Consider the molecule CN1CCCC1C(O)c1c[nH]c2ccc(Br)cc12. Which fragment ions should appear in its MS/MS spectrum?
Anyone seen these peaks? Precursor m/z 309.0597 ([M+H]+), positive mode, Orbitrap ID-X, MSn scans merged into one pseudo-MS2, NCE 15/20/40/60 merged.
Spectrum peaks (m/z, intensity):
major (>30%): m/z 291.0492 [C14H16BrN2+]
moderate (5-30%): m/z 207.9758 [C9H7BrN+] / 84.0806 [C5H10N+] / 96.0807 [C6H10N+] / 309.0584 [C14H18BrN2O+] / 211.1231 [C14H15N2+] / 130.0651 [C9H8N+] / 212.1309 [C14H16N2+]
minor (<5%): m/z 183.0917 [C12H11N2+] / 44.0495 [C2H6N+] / 276.0260 [C13H13BrN2+] / 155.0729 [C11H9N+] / 184.0995 [C12H12N2+] / 197.1074 [C13H13N2+] / 143.0729 [C10H9N+] / 117.0573 [C8H7N+]
